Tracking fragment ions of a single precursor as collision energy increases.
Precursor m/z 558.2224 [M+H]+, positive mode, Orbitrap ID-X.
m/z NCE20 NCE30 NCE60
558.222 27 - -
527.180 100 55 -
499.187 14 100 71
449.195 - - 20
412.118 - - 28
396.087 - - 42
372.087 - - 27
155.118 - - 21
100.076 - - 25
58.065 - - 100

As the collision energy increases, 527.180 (C25H28ClN6O5+) gives way to 58.065 (C3H8N+) as the dominant ion.
FRAGMENTS	527.180 C25H28ClN6O5+; 499.187 C24H28ClN6O4+; 155.118 C8H15N2O+; 100.076 C5H10NO+; 58.065 C3H8N+
FORMULA	C26H32ClN7O5
SMILES	CNC(=O)COc1cc2cc(Nc3nc(N4CCC(C(=O)N(C)C)CC4)ncc3Cl)cc(OC)c2n(C)c1=O
